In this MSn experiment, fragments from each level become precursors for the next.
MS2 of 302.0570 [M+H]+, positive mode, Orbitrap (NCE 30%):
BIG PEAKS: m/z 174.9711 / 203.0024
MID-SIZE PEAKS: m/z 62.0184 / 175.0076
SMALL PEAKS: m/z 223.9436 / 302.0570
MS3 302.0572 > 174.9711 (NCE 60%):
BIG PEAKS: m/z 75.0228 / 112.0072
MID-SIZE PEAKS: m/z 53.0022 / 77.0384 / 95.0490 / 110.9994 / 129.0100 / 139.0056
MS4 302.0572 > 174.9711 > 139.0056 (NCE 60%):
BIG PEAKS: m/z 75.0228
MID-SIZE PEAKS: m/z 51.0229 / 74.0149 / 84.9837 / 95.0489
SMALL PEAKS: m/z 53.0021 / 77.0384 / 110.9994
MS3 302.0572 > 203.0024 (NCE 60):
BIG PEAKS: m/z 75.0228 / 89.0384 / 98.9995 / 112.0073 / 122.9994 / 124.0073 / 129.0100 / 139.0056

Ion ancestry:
C11H14Cl2N5O+ -(C4H9N5)-> C7H5Cl2O+
C11H14Cl2N5O+ -(C2H5N5)-> C9H9Cl2O+
1. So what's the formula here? C11H13Cl2N5O
2. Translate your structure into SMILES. CCOc1c(Cl)cc(Cl)cc1CNc1nnnn1C
